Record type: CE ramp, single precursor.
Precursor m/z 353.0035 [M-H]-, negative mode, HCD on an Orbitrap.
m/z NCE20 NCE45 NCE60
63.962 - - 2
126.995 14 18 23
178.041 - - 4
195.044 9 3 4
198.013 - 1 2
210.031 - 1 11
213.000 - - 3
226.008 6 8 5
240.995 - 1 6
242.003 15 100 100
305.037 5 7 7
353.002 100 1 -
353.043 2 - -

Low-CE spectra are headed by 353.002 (C19H10ClO3S-); high-CE spectra are headed by 242.003 (C13H6O3S-).
{"fragments": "242.003 C13H6O3S-", "formula": "C19H11ClO3S", "smiles": "O=C1C([S+]([O-])c2ccc(Cl)cc2)=C(O)c2cccc3cccc1c23"}
